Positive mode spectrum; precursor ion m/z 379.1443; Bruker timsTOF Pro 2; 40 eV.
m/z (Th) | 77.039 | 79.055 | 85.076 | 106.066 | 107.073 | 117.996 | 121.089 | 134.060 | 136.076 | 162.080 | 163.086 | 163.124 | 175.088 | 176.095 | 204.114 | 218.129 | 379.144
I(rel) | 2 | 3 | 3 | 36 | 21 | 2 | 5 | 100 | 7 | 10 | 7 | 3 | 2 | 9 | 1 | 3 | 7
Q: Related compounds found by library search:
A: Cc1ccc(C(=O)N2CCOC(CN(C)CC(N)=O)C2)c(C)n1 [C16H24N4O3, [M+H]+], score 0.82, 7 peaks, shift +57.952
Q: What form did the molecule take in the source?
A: [M+H]+
Q: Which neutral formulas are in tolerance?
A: C17H22N4O4S (+2.2 ppm), C12H22F4N4O3S (+5.7 ppm), C16H27Cl2F3O2 (+7.9 ppm), C20H16F2N6 (-9.1 ppm); 125 CHNOPSFCl formulas within 10 ppm
Q: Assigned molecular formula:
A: C17H22N4O4S
Q: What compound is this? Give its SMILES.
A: Cc1ccc(C(=O)N2CCN(S(=O)(=O)c3c(C)noc3C)CC2)c(C)n1
